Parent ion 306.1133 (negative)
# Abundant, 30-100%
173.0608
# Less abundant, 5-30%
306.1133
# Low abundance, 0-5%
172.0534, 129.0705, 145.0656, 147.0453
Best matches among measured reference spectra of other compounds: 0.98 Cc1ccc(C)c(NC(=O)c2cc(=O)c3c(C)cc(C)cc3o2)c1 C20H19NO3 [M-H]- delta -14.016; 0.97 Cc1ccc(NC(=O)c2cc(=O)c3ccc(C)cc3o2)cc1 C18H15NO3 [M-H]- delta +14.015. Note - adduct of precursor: [M-H]-. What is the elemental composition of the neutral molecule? C19H17NO3. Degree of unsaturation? 12. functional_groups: amide, benzene ring. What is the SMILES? Cc1cccc(NC(=O)c2cc(=O)c3c(C)cc(C)cc3o2)c1. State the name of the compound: 5,7-dimethyl-N-(3-methylphenyl)-4-oxo-4H-chromene-2-carboxamide. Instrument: Bruker timsTOF Pro 2. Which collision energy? 20/40/60 eV combined. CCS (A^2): 181.5.
